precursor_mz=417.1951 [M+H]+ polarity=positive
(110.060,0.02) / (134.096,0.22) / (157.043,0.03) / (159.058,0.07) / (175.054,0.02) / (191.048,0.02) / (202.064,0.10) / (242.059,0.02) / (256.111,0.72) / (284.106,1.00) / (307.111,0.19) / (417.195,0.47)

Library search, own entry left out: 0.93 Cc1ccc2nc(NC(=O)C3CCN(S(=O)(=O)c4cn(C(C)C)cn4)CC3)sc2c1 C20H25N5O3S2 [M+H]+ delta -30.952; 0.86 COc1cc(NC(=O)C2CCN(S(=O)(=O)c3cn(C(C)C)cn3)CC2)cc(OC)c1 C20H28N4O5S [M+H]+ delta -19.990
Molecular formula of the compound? C21H28N4O3S
Formula, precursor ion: C21H29N4O3S+
Note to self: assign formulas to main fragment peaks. 307.111 C15H19N2O3S+; 284.106 C12H18N3O3S+; 256.111 C11H18N3O2S+; 202.064 C7H12N3O2S+; 159.058 C6H11N2OS+; 134.096 C9H12N+
Q: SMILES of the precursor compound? CC(C)n1cnc(S(=O)(=O)N2CCC(C(=O)N3CCc4ccccc4C3)CC2)c1
Substance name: 2-(1-{[1-(PROPAN-2-YL)-1H-IMIDAZOL-4-YL]SULFONYL}PIPERIDINE-4-CARBONYL)-1,2,3,4-TETRAHYDROISOQUINOLINE
Instrument: Orbitrap ID-X
Which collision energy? 30% (normalized)
